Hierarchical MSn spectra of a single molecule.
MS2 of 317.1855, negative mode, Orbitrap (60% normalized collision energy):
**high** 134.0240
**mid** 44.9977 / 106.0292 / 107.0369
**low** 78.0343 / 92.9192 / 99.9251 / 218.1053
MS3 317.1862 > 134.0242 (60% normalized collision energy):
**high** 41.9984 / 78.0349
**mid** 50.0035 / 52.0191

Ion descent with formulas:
C18H25N2O3- -(C11H21NO)-> C7H4NO2-
ADDUCT	[M-H]-
FORMULA	C18H26N2O3
SMILES	CCCC(=O)N1CCC(C(=O)Nc2ccc(OCC)cc2)CC1
